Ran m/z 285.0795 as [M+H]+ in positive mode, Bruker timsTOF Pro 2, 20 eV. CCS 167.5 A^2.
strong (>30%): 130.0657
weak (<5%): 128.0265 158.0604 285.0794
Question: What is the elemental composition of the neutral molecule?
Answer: C16H13ClN2O
Question: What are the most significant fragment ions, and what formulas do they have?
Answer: 130.0657 C9H8N+
Question: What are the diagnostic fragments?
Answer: 130.0657 = indolylmethyl (quinolinium)
Question: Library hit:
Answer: N-(3-chlorophenyl)-2-(1H-indol-3-yl)acetamide
Question: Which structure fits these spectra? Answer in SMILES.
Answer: O=C(Cc1c[nH]c2ccccc12)Nc1cccc(Cl)c1
